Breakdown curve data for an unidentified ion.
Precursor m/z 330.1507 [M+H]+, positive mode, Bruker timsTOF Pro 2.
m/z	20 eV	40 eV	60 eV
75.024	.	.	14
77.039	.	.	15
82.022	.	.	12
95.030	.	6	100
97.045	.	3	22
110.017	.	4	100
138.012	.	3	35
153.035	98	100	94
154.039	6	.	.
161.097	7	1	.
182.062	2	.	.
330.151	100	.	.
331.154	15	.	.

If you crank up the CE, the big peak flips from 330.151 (C19H21FNO3+) to 95.030 (C6H4F+).
1. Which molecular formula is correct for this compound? C19H20FNO3
2. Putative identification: 1-(5-fluoro-2-methoxybenzoyl)-3-(2-methoxyphenyl)pyrrolidine
3. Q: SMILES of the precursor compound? C1(c2ccccc2OC)CCN(C(=O)c2cc(F)ccc2OC)C1
